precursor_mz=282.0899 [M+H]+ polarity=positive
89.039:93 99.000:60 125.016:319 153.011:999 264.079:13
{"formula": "C14H16ClNO3", "diagnostic_ions": "125.016 = chlorobenzyl", "smiles": "Cc1ccc(C(=O)N(CCC(=O)O)C2CC2)c(Cl)c1", "name": "3-[1-(2-chloro-4-methylphenyl)-N-cyclopropylformamido]propanoic acid", "instrument": "Bruker timsTOF Pro 2", "collision_energy": "stepped 20/40/60 eV", "ccs": "158.5"}
